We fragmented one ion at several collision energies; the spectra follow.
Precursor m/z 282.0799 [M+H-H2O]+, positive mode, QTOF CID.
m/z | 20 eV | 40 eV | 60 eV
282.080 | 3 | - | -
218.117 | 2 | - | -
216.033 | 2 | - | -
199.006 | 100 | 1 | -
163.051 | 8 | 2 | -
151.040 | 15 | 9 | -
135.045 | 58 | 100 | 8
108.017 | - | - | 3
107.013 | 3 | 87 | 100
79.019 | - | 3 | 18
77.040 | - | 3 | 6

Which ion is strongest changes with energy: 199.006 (C8H7O4S+) at the low end, 107.013 (C6H3O2+) at the high end.
- Which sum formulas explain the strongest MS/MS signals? 199.006 C8H7O4S+; 135.045 C8H7O2+; 107.013 C6H3O2+; 79.019 C5H3O+
- What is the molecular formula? C13H17NO5S
- Deduced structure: O=S(=O)(NCC1(O)CCC1)c1ccc2c(c1)OCCO2
